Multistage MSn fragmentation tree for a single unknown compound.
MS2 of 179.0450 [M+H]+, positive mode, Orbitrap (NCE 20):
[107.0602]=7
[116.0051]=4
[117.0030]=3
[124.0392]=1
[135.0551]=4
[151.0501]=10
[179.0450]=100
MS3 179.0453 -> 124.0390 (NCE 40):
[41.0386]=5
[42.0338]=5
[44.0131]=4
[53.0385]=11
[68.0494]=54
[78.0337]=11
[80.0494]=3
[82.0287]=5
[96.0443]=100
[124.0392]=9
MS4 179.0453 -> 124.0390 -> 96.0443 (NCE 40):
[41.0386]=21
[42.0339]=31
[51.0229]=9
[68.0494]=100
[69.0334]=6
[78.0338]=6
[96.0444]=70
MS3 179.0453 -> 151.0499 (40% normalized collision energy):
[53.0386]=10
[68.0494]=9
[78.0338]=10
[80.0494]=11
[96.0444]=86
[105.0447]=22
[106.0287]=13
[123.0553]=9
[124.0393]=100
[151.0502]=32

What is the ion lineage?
C8H7N2O3+ -(C2HNO)-> C6H6NO2+ -(CO)-> C5H6NO+
C8H7N2O3+ -(CO)-> C7H7N2O2+
FORMULA: C8H6N2O3
SMILES: O=C(O)c1ccc2[nH][nH]c(=O)c2c1
